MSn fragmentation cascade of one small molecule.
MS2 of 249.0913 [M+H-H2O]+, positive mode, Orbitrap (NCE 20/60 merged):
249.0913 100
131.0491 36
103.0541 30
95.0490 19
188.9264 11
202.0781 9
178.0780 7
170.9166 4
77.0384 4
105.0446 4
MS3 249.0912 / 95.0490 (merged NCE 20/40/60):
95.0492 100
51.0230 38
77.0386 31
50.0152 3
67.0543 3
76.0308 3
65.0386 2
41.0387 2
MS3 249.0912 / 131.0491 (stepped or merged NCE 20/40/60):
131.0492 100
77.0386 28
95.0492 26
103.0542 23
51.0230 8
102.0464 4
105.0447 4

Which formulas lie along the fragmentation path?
C17H13O2+, minus C11H6O gives C6H7O+
C17H13O2+, minus C8H6O gives C9H7O+
- So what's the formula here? C17H14O3
- Structure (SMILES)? O=C(C=Cc1ccccc1O)C=Cc1ccccc1O
- Which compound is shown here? 2-HBA
